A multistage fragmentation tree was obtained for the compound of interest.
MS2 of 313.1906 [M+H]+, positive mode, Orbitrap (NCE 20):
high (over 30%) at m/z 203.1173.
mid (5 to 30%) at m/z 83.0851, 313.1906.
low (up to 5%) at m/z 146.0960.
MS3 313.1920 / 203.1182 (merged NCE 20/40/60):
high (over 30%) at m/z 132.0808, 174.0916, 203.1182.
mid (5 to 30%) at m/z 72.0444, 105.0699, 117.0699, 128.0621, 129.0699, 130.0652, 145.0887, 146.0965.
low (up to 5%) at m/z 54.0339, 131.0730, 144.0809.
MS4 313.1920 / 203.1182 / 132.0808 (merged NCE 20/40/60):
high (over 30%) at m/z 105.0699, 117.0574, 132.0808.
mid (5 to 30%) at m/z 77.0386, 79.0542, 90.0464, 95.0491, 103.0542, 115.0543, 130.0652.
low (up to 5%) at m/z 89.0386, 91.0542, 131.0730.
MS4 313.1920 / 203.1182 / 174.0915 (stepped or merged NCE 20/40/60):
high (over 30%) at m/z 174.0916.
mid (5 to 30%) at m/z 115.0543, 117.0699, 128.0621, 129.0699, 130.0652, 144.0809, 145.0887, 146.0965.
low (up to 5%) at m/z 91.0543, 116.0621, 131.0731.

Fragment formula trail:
C19H25N2O2+, minus C7H10O gives C12H15N2O+, minus C3H5NO gives C9H10N+
C19H25N2O2+, minus C7H10O gives C12H15N2O+, minus CH3N gives C11H12NO+
1. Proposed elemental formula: C19H24N2O2
2. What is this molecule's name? Praziquantel
3. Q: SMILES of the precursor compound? O=C(C1CCCCC1)N1CC(=O)N2CCc3ccccc3C2C1
